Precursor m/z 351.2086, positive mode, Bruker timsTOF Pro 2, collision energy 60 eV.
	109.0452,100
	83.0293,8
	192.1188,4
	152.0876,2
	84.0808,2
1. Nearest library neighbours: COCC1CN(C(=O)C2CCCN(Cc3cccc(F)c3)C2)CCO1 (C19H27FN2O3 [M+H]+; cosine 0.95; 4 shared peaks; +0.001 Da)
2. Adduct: [M+H]+
3. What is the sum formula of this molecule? C19H27FN2O3
4. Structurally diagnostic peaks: 109.0452 = fluorobenzyl
5. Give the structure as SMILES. O=C(NC1(CO)CCOCC1)C1CCCN(Cc2cccc(F)c2)C1
